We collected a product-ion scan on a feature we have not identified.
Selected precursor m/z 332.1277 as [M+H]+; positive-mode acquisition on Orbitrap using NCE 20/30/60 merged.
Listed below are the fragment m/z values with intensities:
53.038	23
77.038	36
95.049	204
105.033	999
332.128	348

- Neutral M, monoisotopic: 331.1208
- Precursor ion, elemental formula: C21H18NO3+
- Which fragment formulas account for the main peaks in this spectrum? 105.033 C7H5O+, 95.049 C6H7O+, 77.038 C6H5+
- The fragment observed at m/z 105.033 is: C7H5O+
- Name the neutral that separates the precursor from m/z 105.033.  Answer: C14H13NO2
- Substructure-indicative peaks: 105.033 = benzoyl; 77.038 = phenyl
- Which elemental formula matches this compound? C21H17NO3
- Ring/double-bond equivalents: 14
- Which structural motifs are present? ester; amide; benzene ring
- Candidate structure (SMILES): Cc1ccc(NC(=O)c2ccccc2)cc1OC(=O)c1ccccc1
- What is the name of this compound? 5-(benzoylamino)-2-methylphenylbenzoate
